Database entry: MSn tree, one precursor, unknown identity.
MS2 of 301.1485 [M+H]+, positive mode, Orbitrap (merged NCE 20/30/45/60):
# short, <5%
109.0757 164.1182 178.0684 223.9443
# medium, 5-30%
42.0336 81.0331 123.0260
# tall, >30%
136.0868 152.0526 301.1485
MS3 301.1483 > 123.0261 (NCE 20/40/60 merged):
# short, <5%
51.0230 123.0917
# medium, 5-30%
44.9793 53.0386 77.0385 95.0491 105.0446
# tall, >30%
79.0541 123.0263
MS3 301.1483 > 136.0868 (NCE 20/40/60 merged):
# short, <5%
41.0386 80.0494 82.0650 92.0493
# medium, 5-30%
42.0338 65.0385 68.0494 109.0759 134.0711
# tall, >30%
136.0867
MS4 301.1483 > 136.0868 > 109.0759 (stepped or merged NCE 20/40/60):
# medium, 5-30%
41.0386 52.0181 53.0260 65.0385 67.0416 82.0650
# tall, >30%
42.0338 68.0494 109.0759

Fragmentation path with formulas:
C16H21N4S+ -(C9H14N4)-> C7H7S+
C16H21N4S+ -(C9H11NS)-> C7H10N3+ -(CHN)-> C6H9N2+
1. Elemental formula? C16H20N4S
2. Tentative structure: Cc1ncnc(N2CC(N3CCc4sccc4C3)C2)c1C
